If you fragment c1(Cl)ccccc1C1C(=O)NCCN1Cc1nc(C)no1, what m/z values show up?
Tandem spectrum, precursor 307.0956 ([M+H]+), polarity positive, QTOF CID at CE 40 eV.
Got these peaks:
strong (>30%): 166.042 [C9H9ClN+] 195.069 [C10H12ClN2+]
medium (5-30%): 125.016 [C7H6Cl+] 139.031
weak (<5%): 103.055 130.066 [C9H8N+] 131.073 [C9H9N+] 137.016 [C8H6Cl+] 152.027 [C8H7ClN+] 159.092 [C10H11N2+] 175.087 [C10H11N2O+] 223.064 [C11H12ClN2O+]
